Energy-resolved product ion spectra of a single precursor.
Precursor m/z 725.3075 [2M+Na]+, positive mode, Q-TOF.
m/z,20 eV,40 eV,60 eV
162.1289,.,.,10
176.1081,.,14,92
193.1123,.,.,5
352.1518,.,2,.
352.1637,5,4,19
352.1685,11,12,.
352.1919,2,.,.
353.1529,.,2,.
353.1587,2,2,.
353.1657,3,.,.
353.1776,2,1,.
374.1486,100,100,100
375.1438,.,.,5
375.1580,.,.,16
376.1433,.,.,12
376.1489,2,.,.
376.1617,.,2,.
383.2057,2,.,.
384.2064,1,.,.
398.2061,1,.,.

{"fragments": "374.1486 C20H21N3NaO3+; 176.1081 C11H14NO+; 162.1289 C11H16N+", "formula": "C20H21N3O3", "smiles": "CCN(CC)c1ccc(C(=O)OCc2nnc(-c3ccccc3)o2)cc1"}
